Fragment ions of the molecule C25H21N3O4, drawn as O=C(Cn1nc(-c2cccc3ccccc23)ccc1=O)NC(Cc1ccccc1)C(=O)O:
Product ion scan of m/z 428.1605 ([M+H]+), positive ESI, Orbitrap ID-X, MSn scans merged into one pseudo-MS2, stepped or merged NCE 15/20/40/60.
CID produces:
80.013 (6), 129.070 (10), 145.065 (4), 153.070 (4), 155.060 (5), 156.081 (18), 165.070 (6), 167.073 (6), 169.052 (24), 178.065 (6), 180.081 (28), 190.065 (12), 193.089 (4), 195.068 (4), 205.076 (5), 206.084 (8), 207.092 (38), 217.076 (4), 235.086 (100), 263.081 (85)
